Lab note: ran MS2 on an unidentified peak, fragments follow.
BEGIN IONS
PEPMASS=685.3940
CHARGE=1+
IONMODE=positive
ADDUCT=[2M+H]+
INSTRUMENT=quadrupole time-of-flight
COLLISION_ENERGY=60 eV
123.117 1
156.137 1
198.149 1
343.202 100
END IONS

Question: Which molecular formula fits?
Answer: C20H26N2O3
Question: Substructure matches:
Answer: amide, alcohol, benzene ring, pyridine, piperidine
Question: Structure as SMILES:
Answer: CC(C)C1(CO)CCCN(C(=O)Cn2ccc(=O)c3ccccc32)C1
